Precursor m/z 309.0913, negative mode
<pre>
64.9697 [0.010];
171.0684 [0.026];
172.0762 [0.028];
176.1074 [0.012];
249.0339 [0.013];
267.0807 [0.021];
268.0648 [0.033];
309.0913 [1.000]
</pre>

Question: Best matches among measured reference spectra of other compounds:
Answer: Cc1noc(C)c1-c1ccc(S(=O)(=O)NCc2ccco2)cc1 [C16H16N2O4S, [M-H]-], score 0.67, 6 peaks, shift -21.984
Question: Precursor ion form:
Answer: [M-H]-
Question: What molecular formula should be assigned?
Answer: C14H18N2O4S
Question: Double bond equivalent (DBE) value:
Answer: 7
Question: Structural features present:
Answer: methoxy, sulfonamide, benzene ring
Question: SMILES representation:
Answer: COCCNS(=O)(=O)c1ccc(-c2c(C)noc2C)cc1
Question: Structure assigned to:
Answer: 4-(3,5-DIMETHYL-1,2-OXAZOL-4-YL)-N-(2-METHOXYETHYL)BENZENE-1-SULFONAMIDE
Question: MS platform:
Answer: Orbitrap ID-X
Question: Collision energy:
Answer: 20% (normalized)
